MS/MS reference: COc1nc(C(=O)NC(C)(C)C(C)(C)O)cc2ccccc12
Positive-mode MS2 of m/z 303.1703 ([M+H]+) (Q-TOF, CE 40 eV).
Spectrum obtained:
[83.086, 4] = C6H11+|[143.037, 17] = C9H5NO+|[158.061, 100] = C10H8NO+|[176.072, 9]|[186.056, 15] = C11H8NO2+
